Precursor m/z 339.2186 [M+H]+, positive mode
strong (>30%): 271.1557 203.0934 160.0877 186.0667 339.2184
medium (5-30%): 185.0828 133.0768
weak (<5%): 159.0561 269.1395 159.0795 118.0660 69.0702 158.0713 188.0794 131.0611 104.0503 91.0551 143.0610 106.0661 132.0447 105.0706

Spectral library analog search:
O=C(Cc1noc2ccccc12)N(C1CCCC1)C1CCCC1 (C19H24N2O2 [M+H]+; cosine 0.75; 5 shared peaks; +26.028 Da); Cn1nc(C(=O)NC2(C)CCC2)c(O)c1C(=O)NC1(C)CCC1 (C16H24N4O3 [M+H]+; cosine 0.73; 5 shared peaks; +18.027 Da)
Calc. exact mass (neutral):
338.2107
Which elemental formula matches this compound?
C20H26N4O
Output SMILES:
Cc1cc(C(=O)N(C2CCCC2)C2CCCC2)ccc1-n1cncn1
Instrument:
Bruker timsTOF Pro 2
Which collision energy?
40 eV
Collision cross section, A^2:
189.6
